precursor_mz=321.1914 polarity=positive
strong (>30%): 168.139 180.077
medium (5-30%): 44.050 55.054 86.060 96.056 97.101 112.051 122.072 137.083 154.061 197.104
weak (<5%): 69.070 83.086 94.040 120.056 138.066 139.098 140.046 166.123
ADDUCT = [M+H]+
FORMULA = C16H24N4O3
FRAGMENTS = 180.077 C8H10N3O2+, 168.139 C10H18NO+, 154.061 C6H8N3O2+
SMILES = COC(=O)c1nccc(NCCNC(=O)CC2CCCCC2)n1
INSTRUMENT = Orbitrap ID-X
COLLISION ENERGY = NCE 45%
